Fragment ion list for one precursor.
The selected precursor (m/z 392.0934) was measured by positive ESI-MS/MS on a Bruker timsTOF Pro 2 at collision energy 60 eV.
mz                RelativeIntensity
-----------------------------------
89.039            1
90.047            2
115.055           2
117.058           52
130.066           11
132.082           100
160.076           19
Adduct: [M+H]+
Neutral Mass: 391.0854
Formula: C19H19Cl2N3O2
Rdbe: 11
Groups: amide, benzene ring, pyridine, aryl chloride
Name: N-(2,6-dichlorophenyl)-2-[N-methyl-1-(5,6,7,8-tetrahydroquinolin-8-yl)formamido]acetamide
Smiles: N(C(=O)CN(C)C(=O)C1CCCc2cccnc21)c1c(Cl)cccc1Cl
